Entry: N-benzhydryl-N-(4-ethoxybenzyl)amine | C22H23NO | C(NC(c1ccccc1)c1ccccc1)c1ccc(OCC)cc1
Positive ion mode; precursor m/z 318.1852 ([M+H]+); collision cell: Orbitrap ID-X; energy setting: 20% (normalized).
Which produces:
167.0855 100 C13H11+
135.0802 50 C9H11O+
107.0489 5 C7H7O+
